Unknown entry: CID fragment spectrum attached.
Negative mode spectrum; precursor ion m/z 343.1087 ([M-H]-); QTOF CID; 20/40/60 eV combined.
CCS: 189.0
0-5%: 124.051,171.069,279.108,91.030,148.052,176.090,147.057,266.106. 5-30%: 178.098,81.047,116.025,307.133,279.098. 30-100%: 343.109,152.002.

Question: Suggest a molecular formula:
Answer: C16H17ClN6O
Question: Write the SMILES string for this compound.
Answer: N1(c2ncc(C#N)cc2Cl)CCC(NC(=O)c2cnn(C)c2)CC1
